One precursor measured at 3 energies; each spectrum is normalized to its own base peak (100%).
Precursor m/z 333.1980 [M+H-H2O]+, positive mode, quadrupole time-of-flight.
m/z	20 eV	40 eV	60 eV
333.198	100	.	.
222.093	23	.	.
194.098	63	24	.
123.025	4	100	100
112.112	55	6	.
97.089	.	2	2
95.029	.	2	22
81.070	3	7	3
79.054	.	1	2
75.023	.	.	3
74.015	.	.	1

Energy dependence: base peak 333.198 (C19H26FN2O2+) at low CE -> 123.025 (C7H4FO+) at high CE.
{"formula": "C19H27FN2O3", "smiles": "CC(C)C(NC(=O)c1ccccc1F)C(=O)N(C)CC1(O)CCCC1"}
